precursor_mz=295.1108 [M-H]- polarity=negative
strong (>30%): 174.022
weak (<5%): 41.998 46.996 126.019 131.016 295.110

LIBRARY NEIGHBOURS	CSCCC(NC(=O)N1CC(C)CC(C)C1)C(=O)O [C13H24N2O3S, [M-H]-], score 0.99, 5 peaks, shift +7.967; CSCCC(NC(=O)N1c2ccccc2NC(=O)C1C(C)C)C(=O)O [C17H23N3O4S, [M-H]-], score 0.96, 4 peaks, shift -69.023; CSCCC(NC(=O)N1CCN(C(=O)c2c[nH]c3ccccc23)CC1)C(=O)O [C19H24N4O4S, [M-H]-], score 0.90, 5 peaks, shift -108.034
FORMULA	C14H20N2O3S
FRAGMENTS	174.022 C6H8NO3S-; 126.019 C5H4NO3-; 46.996 CH3S-
SMILES	CCN(C(=O)NC(CCSC)C(=O)O)c1ccccc1
INSTRUMENT	Orbitrap ID-X
COLLISION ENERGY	NCE 15
